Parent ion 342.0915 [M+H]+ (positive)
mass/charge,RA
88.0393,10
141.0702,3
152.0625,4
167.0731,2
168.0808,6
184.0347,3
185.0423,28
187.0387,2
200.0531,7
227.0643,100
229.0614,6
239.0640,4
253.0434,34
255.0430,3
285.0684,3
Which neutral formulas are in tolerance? C9H17ClFN7O2S (+1.5 ppm), C17H15N3O3S (+2.4 ppm), C15H17FNO5P (+4.1 ppm), C14H19ClF3NOS (+4.2 ppm), C10H17F5NO4P (+7.9 ppm); 86 CHNOPSFCl formulas within 10 ppm. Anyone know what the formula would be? C17H15N3O3S. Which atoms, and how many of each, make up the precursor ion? C17H16N3O3S+. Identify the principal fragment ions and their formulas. 253.0434 C14H9N2OS+; 239.0640 C14H11N2S+; 227.0643 C13H11N2S+; 88.0393 C3H6NO2+. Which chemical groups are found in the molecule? amide; methoxy; carbamate; benzene ring; thiazole. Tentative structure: COC(=O)NCC(=O)Nc1nc(-c2ccc3ccccc3c2)cs1. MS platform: Bruker timsTOF Pro 2. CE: 40 eV. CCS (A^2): 181.1.
